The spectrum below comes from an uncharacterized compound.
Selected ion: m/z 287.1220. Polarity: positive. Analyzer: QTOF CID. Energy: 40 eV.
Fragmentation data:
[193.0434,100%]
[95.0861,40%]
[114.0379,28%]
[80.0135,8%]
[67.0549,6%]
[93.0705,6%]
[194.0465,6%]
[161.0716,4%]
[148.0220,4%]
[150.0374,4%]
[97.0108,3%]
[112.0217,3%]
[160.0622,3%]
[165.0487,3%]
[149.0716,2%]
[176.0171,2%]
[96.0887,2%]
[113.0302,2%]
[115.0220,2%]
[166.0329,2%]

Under [M+H-H2O]+, neutral M equals 287.1220 + 17.0033 = 304.1253 Da.
Formula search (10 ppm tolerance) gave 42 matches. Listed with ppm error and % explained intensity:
C13H21FN2O3S -1.3 ppm, 96%
C16H20N2O2S +2.4 ppm, 99%
C9H17FN8OS +7.5 ppm, 95%
The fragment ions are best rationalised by C16H20N2O2S (delta +2.4 ppm, RDBE 8).
Explained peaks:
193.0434 C9H9N2OS+, loss of C7H10
161.0716 C9H9N2O+, loss of C7H10S
95.0861 C7H11+, loss of C9H8N2OS
93.0705 C7H9+, loss of C9H10N2OS
80.0135 C4H2NO+, loss of C12H17NS
67.0549 C5H7+, loss of C11H12N2OS
Substructure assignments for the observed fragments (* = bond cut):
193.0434 *n1nc(-c2ccc(C)s2)ccc1=O
95.0861 *CC1(*)CCCCC1
93.0705 *CC1(*)CCCCC1
67.0549 *CCCCC*
With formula C16H20N2O2S, the structure that explains the spectrum is Cc1ccc(-c2ccc(=O)n(CC3(O)CCCCC3)n2)s1.
